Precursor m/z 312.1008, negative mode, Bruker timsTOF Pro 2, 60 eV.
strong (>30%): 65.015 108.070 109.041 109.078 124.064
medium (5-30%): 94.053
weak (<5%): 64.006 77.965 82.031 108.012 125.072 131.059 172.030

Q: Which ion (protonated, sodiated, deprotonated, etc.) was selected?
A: [M-H]-
Q: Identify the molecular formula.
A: C11H18F3N3O2S
Q: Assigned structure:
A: CCN(CCC(F)(F)F)S(=O)(=O)c1c[nH]c(C(C)C)n1
